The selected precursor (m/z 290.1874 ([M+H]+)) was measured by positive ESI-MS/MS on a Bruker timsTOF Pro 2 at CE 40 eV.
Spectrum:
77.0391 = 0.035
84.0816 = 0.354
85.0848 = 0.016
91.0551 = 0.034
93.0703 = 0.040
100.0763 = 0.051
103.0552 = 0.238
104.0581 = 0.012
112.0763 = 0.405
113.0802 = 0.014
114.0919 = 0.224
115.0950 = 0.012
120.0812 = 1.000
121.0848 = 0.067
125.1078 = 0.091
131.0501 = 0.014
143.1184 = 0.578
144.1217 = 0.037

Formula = C16H23N3O2
Smiles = CNC(=O)C1CCCN(C(=O)C(N)Cc2ccccc2)C1
